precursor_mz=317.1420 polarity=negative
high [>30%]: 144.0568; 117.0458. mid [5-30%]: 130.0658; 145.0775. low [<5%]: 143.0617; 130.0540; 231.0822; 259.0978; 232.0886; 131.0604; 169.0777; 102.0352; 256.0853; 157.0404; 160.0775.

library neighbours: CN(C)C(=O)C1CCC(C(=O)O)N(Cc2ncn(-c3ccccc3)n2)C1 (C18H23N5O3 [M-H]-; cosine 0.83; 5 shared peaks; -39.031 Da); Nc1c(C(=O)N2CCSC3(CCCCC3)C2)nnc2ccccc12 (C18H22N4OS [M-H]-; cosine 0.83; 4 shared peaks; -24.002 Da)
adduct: [M-H]-
candidate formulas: C11H22F4N4S (-2.7 ppm), C19H18N4O (+3.8 ppm), C15H24ClFN2O2 (-5.5 ppm), C11H22N6O3S (+5.9 ppm), C16H28ClO2P (-7.1 ppm); 38 CHNOPSFCl formulas within 10 ppm
formula: C19H18N4O
fragments: 259.0978 C16H11N4-, 232.0886 C15H10N3-, 145.0775 C9H9N2-, 144.0568 C8H6N3-, 143.0617 C9H7N2-, 130.0658 C9H8N-, 130.0540 C8H6N2-
smiles: CC(=O)Nc1cccc2c1CCN(c1cnc3ccccc3n1)C2
instrument: Bruker timsTOF Pro 2
collision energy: 60 eV
ccs: 183.9
